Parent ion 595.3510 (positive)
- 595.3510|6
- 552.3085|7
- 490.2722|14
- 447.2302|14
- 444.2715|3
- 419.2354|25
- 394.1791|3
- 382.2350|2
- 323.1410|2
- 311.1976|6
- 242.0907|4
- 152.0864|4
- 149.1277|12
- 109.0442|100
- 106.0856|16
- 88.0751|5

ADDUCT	[M+H]+
FORMULA	C31H43FN8O3
PRECURSOR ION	C31H44FN8O3+
FRAGMENTS	490.2722 C27H33FN7O+; 447.2302 C25H28FN6O+; 419.2354 C24H28FN6+; 109.0442 C7H6F+; 106.0856 C4H12NO2+
DIAGNOSTIC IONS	109.0442 = fluorobenzyl
GROUPS	amide, primary amine, aniline nitrogen, benzene ring, aryl fluoride
SMILES	NCCOCCOCCNC(=O)Cc1ccc(Nc2nc(NCc3ccc(F)cc3)nc(NCC3CCCCC3)n2)cc1
NAME	AP-III-a4
INSTRUMENT	Orbitrap ID-X
COLLISION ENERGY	NCE 45%
